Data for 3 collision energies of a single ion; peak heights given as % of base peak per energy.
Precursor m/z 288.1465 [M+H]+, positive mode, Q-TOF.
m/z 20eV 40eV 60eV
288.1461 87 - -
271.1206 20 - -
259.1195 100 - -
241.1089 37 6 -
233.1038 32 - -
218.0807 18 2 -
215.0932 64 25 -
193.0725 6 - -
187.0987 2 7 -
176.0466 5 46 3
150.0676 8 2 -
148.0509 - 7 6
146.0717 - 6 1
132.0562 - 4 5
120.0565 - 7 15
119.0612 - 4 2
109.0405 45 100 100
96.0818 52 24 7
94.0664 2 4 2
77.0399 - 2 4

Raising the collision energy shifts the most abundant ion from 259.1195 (C13H15N4O2+) to 109.0405 (C5H5N2O+).
Q: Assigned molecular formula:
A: C14H17N5O2
Q: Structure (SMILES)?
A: Cn1ccc(-c2cc(C(=O)NC3CC4(C3)CC4N)no2)n1
